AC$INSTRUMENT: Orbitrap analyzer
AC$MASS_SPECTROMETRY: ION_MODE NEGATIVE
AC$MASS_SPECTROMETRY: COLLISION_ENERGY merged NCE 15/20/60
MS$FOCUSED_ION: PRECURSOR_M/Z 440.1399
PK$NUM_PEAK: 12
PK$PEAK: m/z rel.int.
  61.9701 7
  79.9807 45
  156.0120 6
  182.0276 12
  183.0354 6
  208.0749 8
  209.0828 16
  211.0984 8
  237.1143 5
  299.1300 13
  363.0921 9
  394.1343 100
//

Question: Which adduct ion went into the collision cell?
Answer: [M+HCOO]-
Question: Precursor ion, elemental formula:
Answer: C21H22N5O4S-
Question: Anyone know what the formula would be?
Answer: C20H21N5O2S
Question: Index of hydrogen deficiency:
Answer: 13
Question: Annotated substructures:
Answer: aniline nitrogen; sulfonamide; benzene ring; pyridine; pyrimidine
Question: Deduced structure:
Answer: CC(Nc1nc(-c2cccnc2)nc2c1CCC2)c1cccc(S(N)(=O)=O)c1
